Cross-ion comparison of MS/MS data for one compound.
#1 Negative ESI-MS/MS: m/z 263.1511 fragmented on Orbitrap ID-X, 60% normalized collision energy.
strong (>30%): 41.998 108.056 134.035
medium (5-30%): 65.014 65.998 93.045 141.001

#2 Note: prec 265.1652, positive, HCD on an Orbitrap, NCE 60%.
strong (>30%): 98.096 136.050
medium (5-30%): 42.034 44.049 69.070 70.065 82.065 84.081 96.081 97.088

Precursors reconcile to 264.1584 from 263.1511 as [M-H]-, 264.1579 from 265.1652 as [M+H]+.
{"formula": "C13H20N4O2", "fragments": "from the [M-H]- precursor, 134.035 C6H4N3O-, 108.056 C5H6N3-, 65.998 C3NO-, 65.014 C3HN2-, 41.998 CNO-", "smiles": "COC1(C)CCCN(C(=O)Nc2ccnnc2C)C1", "name": "3-methoxy-3-methyl-N-(3-methylpyridazin-4-yl)piperidine-1-carboxamide"}
